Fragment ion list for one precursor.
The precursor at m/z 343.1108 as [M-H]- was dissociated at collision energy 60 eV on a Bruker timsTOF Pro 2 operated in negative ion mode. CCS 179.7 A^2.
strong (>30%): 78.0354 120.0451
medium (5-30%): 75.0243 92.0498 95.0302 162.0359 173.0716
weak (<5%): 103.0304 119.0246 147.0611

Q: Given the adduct [M-H]-, what is the neutral mass? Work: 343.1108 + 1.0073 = 344.1181 Da.
Searched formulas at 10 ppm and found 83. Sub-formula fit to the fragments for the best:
C15H18F2N2O5 -0.9 ppm, 100%
C11H14F6N6 -1.0 ppm, 100%
C19H13FN6 -1.4 ppm, 100%
C18H17FN2O4 +2.4 ppm, 100%
Explained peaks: C18H17FN2O4 ties C11H14F6N6. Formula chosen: C18H17FN2O4 (+2.4 ppm, RDBE 11).
Explained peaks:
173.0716 C10H9N2O-, loss of C8H7FO3
162.0359 C9H5FNO-, loss of C9H11NO3
95.0302 C6H4F-, loss of C12H12N2O4
92.0498 C6H6N-, loss of C12H10FNO4
78.0354 C5H4N-, loss of C13H12FNO4
For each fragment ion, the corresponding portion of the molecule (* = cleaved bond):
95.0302 *c1cccc(F)c1
78.0354 *c1ccnc(*)c1
Output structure O=C(NC1(c2cccc(F)c2)CCOCC1)c1ccnc(C(=O)O)c1, formula C18H17FN2O4.
